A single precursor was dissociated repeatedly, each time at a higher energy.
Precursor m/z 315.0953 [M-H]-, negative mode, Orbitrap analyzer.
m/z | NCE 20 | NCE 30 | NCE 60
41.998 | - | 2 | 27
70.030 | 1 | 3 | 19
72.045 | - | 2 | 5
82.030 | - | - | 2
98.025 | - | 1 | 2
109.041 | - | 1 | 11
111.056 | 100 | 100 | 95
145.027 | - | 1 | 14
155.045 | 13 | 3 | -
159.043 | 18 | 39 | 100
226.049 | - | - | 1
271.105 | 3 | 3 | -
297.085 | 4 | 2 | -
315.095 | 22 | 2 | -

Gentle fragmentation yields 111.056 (C5H7N2O-) as the main ion, while stronger fragmentation makes 159.043 (C8H6F3-) the main ion.
FRAGMENTS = 159.043 C8H6F3-; 155.045 C6H7N2O3-; 145.027 C7H4F3-; 111.056 C5H7N2O-; 109.041 C5H5N2O-; 70.030 C3H4NO-; 41.998 CNO-
FORMULA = C14H15F3N2O3
SMILES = O=C(O)CC1C(=O)NCCN1Cc1cccc(C(F)(F)F)c1
